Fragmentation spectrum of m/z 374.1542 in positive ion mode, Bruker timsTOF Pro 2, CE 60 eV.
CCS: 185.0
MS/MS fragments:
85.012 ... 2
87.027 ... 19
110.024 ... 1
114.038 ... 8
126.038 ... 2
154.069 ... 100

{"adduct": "[M+H]+", "fragments": "154.069 C8H12NS+, 114.038 C5H8NS+", "formula": "C19H23N3O3S", "smiles": "Cc1nc(C(C)(C)NC(=O)CN2C(=O)C3C4C=CC(C4)C3C2=O)sc1C"}
